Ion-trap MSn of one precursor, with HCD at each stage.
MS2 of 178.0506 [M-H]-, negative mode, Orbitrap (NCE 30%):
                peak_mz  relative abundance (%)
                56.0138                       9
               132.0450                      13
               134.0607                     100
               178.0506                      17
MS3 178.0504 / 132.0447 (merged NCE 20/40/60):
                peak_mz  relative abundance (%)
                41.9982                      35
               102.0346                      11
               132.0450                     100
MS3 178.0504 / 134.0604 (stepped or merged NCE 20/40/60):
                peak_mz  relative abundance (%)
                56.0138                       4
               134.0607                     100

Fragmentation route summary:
C9H8NO3-, minus CH2O2 gives C8H6NO-
C9H8NO3-, minus CO2 gives C8H8NO-
Question: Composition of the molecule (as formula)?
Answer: C9H9NO3
Question: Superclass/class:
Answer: Benzenoids > Benzene and substituted derivatives > Benzoic acids and derivatives
Question: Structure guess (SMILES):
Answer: O=C(O)CNC(=O)c1ccccc1
Question: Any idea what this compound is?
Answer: Hippuric acid
